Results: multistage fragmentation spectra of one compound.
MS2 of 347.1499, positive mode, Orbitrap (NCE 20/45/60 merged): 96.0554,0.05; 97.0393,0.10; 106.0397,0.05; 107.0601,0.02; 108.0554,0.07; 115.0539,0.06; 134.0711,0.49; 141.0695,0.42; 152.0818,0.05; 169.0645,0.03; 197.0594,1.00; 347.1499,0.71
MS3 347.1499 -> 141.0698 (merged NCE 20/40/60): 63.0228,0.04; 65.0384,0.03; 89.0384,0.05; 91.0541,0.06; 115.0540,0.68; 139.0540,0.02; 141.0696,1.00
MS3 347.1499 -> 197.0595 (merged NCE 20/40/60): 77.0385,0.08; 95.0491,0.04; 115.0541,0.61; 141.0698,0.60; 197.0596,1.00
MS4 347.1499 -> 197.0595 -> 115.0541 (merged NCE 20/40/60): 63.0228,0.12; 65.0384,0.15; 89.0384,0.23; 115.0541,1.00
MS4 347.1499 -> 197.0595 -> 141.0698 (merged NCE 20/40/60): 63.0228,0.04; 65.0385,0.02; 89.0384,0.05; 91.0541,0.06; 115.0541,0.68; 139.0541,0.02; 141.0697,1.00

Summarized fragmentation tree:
C20H19N4O2+ -(C9H10N4O2)-> C11H9+
C20H19N4O2+ -(C7H10N4)-> C13H9O2+ -(C2O2)-> C11H9+
Q: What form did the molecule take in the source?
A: [M+H]+
Q: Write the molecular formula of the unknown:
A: C20H18N4O2
Q: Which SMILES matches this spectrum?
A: O=C(c1ccc(Oc2ccccc2)cc1)N1CC(Nc2ncccn2)C1
